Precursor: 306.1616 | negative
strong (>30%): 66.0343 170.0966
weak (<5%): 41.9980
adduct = [M-H]-
candidate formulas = C11H23ClFN7 (+0.4 ppm), C19H21N3O (+1.3 ppm), C16H22FN3O2 (-2.4 ppm), C11H25N5O3S (+3.5 ppm), C18H26ClNO (-4.6 ppm); 9 CHNOPSFCl formulas within 5 ppm
formula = C19H21N3O
fragments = 66.0343 C4H4N-, 41.9980 CNO-
rdbe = 11
smiles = c1(C(=O)NCCn2cccc2)cc(C(C)C)nc2ccccc12
instrument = Orbitrap ID-X
collision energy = 60% (normalized)
